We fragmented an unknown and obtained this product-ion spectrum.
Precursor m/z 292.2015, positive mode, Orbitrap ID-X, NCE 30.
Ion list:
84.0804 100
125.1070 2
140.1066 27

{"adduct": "[M+H]+", "neutral_mass": "291.1947", "precursor_ion": "C16H26N3O2+", "fragments": "140.1066 C8H14NO+, 84.0804 C5H10N+", "diagnostic_ions": "84.0804 = tetrahydropyridinium (piperidine type)", "formula": "C16H25N3O2", "rdbe": "6", "groups": "amide, piperidine", "smiles": "CCC(=O)N1CCCCC1c1nc(C2CCCCC2)no1"}
